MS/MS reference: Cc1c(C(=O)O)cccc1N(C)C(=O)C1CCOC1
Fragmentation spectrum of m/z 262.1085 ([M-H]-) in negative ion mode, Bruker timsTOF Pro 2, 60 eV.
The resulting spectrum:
85.0297 [119] <C4H5O2->
96.0465 [21] <C5H6NO->
98.0617 [999] <C5H8NO->
115.0547 [37]
116.0501 [123] <C8H6N->
128.0716 [184] <C6H10NO2->
131.0371 [270]
146.0617 [57] <C9H8NO->
Collision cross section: 165.9
